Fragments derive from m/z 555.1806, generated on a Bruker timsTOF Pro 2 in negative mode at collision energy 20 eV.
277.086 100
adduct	[2M-H]-
formula	C10H18N2O5S
fragments	277.086 C10H17N2O5S-
rdbe	3
